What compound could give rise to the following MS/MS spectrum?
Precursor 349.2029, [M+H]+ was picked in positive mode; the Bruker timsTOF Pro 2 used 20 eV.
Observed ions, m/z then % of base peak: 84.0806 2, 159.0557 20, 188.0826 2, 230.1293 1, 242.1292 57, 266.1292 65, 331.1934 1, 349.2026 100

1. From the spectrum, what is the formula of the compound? C21H24N4O
2. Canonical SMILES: c12cc(C)ccn1cc(C(=O)N1CCC(Nc3ccc(C)cc3)CC1)n2
3. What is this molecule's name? 1-{7-methylimidazo[1,2-a]pyridine-2-carbonyl}-N-(4-methylphenyl)piperidin-4-amine
